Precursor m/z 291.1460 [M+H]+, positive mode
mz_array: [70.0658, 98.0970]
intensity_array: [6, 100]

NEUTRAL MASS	290.1379
FORMULA	C14H18N4O3
FRAGMENTS	98.0970 C6H12N+, 70.0658 C4H8N+
SMILES	CN1CCCCC1C(=O)NCc1noc(-c2ccco2)n1
NAME	N-{[5-(furan-2-yl)-1,2,4-oxadiazol-3-yl]methyl}-1-methylpiperidine-2-carboxamide
INSTRUMENT	Bruker timsTOF Pro 2
COLLISION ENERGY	40 eV
CCS	172.1
